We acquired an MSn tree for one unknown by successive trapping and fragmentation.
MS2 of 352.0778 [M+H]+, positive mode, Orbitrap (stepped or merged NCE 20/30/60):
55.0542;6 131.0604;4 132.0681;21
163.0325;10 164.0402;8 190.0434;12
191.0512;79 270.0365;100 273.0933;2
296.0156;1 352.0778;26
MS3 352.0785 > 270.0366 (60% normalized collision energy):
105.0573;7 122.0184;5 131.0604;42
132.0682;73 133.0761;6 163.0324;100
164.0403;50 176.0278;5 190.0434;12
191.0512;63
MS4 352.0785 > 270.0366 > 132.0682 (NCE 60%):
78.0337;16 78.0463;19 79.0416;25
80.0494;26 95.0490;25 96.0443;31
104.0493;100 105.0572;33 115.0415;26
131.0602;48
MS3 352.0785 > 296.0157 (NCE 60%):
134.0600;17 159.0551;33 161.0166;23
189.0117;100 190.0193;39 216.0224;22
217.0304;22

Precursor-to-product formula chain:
C15H18N3O3S2+ -(C5H6O)-> C10H12N3O2S2+
C15H18N3O3S2+ -(C4H8)-> C11H10N3O3S2+
Formula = C15H17N3O3S2
Smiles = C=CCCC(=O)Nc1nc(-c2ccc(NS(C)(=O)=O)cc2)cs1
Name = N-[4-(4-methanesulfonamidophenyl)-1,3-thiazol-2-yl]pent-4-enamide
